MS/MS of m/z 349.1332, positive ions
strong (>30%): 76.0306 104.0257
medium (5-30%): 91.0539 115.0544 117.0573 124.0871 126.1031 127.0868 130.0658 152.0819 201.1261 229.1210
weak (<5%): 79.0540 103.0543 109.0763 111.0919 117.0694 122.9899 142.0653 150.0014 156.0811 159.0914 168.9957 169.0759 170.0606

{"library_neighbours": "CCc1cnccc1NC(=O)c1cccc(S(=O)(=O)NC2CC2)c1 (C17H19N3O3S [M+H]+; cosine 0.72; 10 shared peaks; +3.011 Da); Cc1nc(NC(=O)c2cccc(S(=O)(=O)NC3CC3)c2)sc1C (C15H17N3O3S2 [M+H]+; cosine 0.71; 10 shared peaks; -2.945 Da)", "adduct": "[M+H]+", "formula": "C16H20N4O3S", "smiles": "Cc1nn(C)c(NC(=O)c2cccc(S(=O)(=O)NC3CC3)c2)c1C", "instrument": "Bruker timsTOF Pro 2", "collision_energy": "60 eV", "ccs": "188.1"}
